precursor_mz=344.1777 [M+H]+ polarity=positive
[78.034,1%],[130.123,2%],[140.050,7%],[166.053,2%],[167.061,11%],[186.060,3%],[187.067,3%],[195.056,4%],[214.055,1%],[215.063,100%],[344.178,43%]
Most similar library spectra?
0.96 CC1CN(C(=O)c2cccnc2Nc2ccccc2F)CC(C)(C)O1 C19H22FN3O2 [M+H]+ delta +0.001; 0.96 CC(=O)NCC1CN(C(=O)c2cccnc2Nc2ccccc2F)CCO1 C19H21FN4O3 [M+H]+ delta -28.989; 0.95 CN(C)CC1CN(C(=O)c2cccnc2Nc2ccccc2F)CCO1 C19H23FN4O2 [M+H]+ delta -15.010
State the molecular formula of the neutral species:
C19H22FN3O2
Neutral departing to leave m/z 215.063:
C7H15NO
Enter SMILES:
CCCC1CN(C(=O)c2cccnc2Nc2ccccc2F)CCO1
Which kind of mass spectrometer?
Bruker timsTOF Pro 2
Which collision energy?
stepped 20/40/60 eV
CCS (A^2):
186.3
